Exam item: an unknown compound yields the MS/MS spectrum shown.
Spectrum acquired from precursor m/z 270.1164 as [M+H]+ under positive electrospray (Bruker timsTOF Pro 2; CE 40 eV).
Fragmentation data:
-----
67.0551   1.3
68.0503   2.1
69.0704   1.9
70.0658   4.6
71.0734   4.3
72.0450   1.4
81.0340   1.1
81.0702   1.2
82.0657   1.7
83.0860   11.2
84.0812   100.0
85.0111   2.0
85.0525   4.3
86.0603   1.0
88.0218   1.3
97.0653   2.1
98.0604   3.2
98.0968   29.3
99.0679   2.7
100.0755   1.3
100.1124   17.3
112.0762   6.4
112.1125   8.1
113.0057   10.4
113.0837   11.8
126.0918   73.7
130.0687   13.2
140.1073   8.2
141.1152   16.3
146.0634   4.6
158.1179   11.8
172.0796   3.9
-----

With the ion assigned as [M+H]+, the free molecule has mass 270.1164 - 1.0073 = 269.1091.
Mass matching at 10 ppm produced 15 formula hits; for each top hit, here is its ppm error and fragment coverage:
C13H19NO3S +2.1 ppm, 99%
C10H20FNO4S -2.2 ppm, 96%
C8H20ClN5OS +5.3 ppm, 93%
Fragment-based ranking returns C13H19NO3S; error = +2.1 ppm, RDBE = 5.
Explained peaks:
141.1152 C8H15NO+, loss of C5H5O2S
130.0687 C6H12NS+, loss of C7H8O3
126.0918 C7H12NO+, loss of C6H8O2S
113.0837 C6H11NO+, loss of C7H9O2S
113.0057 C5H5OS+, loss of C8H15NO2
100.1124 C6H14N+, loss of C7H6O3S
98.0968 C6H12N+, loss of C7H8O3S
84.0812 C5H10N+, loss of C8H10O3S; tetrahydropyridinium (piperidine type)
83.0860 C6H11+, loss of C7H9NO3S
Assign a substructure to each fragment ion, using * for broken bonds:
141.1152 *CC(=O)N1CCC(C)CC1
126.0918 *C(=O)N1CCC(C)CC1
113.0837 *C(=O)N1CCC(*)CC1
100.1124 *N1CCC(C)CC1
Correct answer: Cc1occc1S(=O)CC(=O)N1CCC(C)CC1 with formula C13H19NO3S
